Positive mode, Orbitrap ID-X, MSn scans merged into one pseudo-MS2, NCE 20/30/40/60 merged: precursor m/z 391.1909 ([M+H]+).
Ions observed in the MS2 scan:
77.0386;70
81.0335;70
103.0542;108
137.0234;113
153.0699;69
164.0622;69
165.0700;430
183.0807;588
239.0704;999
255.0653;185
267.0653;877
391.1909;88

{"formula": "C25H26O4", "fragments": "267.0653 C16H11O4+; 255.0653 C15H11O4+; 239.0704 C15H11O3+", "diagnostic_ions": "77.0386 = phenyl", "class": "Phenylpropanoids and polyketides > Isoflavonoids > Isoflav-2-enes", "np_class": "Shikimates and Phenylpropanoids > Isoflavonoids", "smiles": "CC(C)=CCCC(C)=CCc1cc(-c2coc3cc(O)ccc3c2=O)ccc1O", "name": "Corylifol A", "main_family": "Fabaceae"}
